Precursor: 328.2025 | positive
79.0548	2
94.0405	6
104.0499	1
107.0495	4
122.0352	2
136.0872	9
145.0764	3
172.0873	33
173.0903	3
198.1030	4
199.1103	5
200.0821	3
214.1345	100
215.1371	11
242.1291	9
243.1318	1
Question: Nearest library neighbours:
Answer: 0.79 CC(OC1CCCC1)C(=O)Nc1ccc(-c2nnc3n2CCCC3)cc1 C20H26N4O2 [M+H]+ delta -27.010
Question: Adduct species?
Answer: [M+H]+
Question: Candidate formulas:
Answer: C14H28F3N3S (-1.2 ppm), C10H27FN7O2P (+1.3 ppm), C19H25N3O2 (+1.7 ppm), C16H26FN3O3 (-1.8 ppm), C12H30FN5S2 (+7.8 ppm); 27 CHNOPSFCl formulas within 10 ppm
Question: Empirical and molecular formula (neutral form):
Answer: C19H25N3O2
Question: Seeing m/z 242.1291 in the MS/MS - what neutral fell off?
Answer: C5H10O
Question: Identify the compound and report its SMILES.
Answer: CC(C)c1cc(NC(=O)C(OC2CCCC2)c2ccccc2)[nH]n1
Question: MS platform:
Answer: Bruker timsTOF Pro 2
Question: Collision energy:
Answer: 40 eV
Question: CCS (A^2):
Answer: 190.8
